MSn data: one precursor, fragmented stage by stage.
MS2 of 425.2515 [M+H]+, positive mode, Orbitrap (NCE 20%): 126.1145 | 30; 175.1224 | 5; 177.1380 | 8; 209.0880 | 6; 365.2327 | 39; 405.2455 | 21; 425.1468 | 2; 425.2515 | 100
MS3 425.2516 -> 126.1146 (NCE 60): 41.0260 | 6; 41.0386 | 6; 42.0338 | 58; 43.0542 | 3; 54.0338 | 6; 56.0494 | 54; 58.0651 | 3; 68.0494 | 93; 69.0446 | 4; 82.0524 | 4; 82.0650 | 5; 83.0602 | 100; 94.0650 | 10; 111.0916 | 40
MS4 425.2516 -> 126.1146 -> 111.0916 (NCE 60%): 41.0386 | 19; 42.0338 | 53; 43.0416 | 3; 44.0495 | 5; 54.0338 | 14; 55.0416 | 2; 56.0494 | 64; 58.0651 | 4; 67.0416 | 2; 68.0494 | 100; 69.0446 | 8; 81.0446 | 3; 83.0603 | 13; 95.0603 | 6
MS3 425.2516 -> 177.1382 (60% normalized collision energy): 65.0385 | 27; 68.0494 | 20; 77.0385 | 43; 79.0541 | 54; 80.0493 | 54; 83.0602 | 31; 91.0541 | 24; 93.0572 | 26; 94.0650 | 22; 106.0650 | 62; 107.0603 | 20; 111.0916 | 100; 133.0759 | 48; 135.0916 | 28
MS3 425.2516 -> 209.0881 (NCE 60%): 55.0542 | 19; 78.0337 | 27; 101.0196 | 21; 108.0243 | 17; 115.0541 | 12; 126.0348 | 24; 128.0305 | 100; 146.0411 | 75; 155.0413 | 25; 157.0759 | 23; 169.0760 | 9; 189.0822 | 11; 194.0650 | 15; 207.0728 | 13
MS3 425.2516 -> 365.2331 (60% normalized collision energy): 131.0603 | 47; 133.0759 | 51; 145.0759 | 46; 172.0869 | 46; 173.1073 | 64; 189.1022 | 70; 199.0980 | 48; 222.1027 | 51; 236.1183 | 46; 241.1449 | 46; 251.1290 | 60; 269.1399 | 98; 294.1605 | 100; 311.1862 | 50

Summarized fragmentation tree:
C22H32F3N4O+ -(C15H18F3N2O)-> C7H14N2+ -(CH3)-> C6H11N2+
C22H32F3N4O+ -(C11H15F3N2O)-> C11H17N2+
C22H32F3N4O+ -(C11H21FN2O)-> C11H11F2N2+
C22H32F3N4O+ -(F3H3)-> C22H29N4O+
Q: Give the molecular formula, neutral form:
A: C22H31F3N4O
Q: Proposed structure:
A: CC(C)N1CCN(CC#CCOC2CCN(c3ccc(C(F)(F)F)nc3)CC2)CC1
